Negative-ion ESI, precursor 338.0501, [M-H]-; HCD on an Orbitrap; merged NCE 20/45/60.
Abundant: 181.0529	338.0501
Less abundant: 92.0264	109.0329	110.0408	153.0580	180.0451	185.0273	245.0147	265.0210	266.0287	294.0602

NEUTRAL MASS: 339.0577
PRECURSOR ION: C15H13FNO5S-
FRAGMENTS: 294.0602 C14H13FNO3S-; 266.0287 C12H9FNO3S-; 245.0147 C12H7NO3S-
NEUTRAL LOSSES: CO2 (carbon dioxide) to 294.0602
FORMULA: C15H14FNO5S
RDBE: 9
GROUPS: carboxylic acid; aniline nitrogen; sulfonamide; benzene ring; aryl fluoride
SMILES: CCOc1cccc(S(=O)(=O)Nc2ccc(C(=O)O)cc2F)c1
